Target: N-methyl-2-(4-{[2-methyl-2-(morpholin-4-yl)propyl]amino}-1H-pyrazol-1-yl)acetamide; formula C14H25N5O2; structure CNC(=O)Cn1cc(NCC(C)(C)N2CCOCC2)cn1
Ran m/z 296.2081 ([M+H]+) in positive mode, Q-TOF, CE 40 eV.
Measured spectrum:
# m/z (Th)  I  assignment
94.0657  125  C6H8N+
96.0561  256  C4H6N3+
99.0557  173
108.0560  315  C5H6N3+
121.0759  200  C7H9N2+
123.0920  183  C7H11N2+
125.0824  304  C5H9N4+
126.0666  143  C5H8N3O+
135.0826  228
136.0867  203  C7H10N3+
137.0948  111
142.1233  361  C8H16NO+
150.1028  999  C8H12N3+
153.0775  141  C6H9N4O+
194.1171  165
209.1402  466  C10H17N4O+
